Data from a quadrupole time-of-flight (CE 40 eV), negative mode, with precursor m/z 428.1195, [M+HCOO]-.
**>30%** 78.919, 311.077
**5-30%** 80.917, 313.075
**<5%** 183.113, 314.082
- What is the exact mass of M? 383.1208
- Best-fit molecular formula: C17H26BrN3O2
- Best-matching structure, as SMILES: CCCCC(NC(=O)NCC)C(=O)NC(C)c1cccc(Br)c1
